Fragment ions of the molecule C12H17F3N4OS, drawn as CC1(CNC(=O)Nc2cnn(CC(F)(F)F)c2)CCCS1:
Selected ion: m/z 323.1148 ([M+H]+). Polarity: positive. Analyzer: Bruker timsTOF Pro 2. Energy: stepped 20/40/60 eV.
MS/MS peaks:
79.055 4
81.071 12 C6H9+
115.059 100 C6H11S+
158.064 3 C7H12NOS+
166.059 6 C5H7F3N3+
323.115 4 C12H18F3N4OS+
